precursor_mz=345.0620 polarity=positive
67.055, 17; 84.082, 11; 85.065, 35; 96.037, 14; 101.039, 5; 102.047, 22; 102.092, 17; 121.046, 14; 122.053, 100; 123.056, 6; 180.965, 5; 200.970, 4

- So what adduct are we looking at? [M+H]+
- Neutral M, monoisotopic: 344.0536
- Elemental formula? C14H18BrFN2O2
- Parent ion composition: C14H19BrFN2O2+
- Major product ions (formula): 122.053 C8H7F+, 102.092 C5H12NO+, 85.065 C5H9O+
- Molecular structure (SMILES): Fc1ccc(Br)cc1CCNC(=O)NC1CCCOC1
- MS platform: Bruker timsTOF Pro 2
- Energy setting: 60 eV
